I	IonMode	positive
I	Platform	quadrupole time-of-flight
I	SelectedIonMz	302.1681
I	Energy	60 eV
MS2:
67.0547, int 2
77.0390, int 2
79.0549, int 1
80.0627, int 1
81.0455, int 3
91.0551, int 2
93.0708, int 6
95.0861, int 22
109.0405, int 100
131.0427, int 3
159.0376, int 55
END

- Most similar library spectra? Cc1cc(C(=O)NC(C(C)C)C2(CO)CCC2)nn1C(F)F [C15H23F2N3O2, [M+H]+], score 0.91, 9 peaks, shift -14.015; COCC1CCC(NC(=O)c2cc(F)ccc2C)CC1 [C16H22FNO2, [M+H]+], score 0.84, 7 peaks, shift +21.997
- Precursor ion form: [M+H]+
- Neutral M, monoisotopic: 301.1602
- Which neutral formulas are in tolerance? C9H19N9O3 (-0.9 ppm), C11H22F3N3O3 (-1.7 ppm), C14H21F2N3O2 (+2.1 ppm), C19H24ClN (+3.6 ppm), C17H20FN3O (+5.9 ppm); 21 CHNOPSFCl formulas within 10 ppm
- Elemental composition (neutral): C14H21F2N3O2
- Going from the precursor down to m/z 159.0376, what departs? C8H17NO
- Annotation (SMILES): COCC1(NC(=O)c2cc(C)n(C(F)F)n2)CCCCC1
- Library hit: 1-(difluoromethyl)-N-[1-(methoxymethyl)cyclohexyl]-5-methyl-1H-pyrazole-3-carboxamide
